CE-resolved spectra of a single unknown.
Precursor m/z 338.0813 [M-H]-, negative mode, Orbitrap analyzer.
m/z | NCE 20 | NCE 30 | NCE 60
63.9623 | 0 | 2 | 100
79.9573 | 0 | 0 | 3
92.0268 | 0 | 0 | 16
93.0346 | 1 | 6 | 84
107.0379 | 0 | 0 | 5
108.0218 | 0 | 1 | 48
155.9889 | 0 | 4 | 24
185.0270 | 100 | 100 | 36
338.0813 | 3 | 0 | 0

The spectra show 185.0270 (C8H9O3S-) as the strongest signal at low energy, with 63.9623 (O2S-) taking its place at high energy.
Q: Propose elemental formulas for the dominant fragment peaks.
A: 185.0270 C8H9O3S-, 155.9889 C6H4O3S-, 93.0346 C6H5O-, 92.0268 C6H4O-, 63.9623 O2S-
Q: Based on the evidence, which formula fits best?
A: C14H17N3O5S
Q: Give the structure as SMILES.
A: CCOc1ccc(S(=O)(=O)NC(C(=O)O)c2cnn(C)c2)cc1
